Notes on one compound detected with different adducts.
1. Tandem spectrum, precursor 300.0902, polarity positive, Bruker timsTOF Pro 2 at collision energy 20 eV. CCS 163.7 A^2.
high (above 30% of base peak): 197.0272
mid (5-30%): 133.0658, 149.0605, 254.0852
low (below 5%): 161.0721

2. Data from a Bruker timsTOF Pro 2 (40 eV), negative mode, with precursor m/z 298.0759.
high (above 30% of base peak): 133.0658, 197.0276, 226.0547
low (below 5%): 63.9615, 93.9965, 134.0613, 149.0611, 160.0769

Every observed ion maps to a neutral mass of 299.0829 from 300.0902 as [M+H]+; 299.0832 from 298.0759 as [M-H]-.
Which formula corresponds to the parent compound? C13H17NO5S
Q: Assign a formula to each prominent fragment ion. from the [M-H]- precursor, 226.0547 C10H12NO3S-; 197.0276 C9H9O3S-; 133.0658 C9H9O-; 93.9965 CH4NO2S-
Compound: 2-(N-methyl-2-methyl-2,3-dihydro-1-benzofuran-5-sulfonamido)propanoic acid
Connectivity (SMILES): C(=O)(O)C(C)N(C)S(=O)(=O)c1ccc2c(c1)CC(C)O2
